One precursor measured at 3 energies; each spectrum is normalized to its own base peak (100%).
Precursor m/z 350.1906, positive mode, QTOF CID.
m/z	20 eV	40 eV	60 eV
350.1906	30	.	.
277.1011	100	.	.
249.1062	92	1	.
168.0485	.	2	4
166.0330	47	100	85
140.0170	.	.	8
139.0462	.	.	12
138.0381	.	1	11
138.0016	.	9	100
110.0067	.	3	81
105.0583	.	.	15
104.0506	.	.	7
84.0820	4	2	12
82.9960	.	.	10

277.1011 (C14H17N2O2S+) is most intense at low collision energy but is overtaken by 138.0016 (C6H4NOS+) at high collision energy.
adduct	[M+H]+
fragments	277.1011 C14H17N2O2S+; 249.1062 C13H17N2OS+; 166.0330 C8H8NOS+; 139.0462 C7H9NS+; 138.0381 C7H8NS+; 138.0016 C6H4NOS+; 110.0067 C5H4NS+; 105.0583 C7H7N+
formula	C18H27N3O2S
name	N-tert-butyl-1-[6-(ethylsulfanyl)pyridine-3-carbonyl]piperidine-2-carboxamide
smiles	CCSc1ccc(C(=O)N2CCCCC2C(=O)NC(C)(C)C)cn1
